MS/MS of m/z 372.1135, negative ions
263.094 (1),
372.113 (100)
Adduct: [M-H]-
Formula: C17H19N5O3S
Smiles: [nH]1c(-c2ccccc2)cc2nc3c(c(=O)n12)CCN(S(=O)(=O)N(C)C)C3
Name: N~6~,N~6~-DIMETHYL-9-OXO-2-PHENYL-5,7,8,9-TETRAHYDROPYRAZOLO[1,5-A]PYRIDO[3,4-D]PYRIMIDINE-6(1H)-SULFONAMIDE
Instrument: Orbitrap ID-X
Collision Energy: NCE 20%
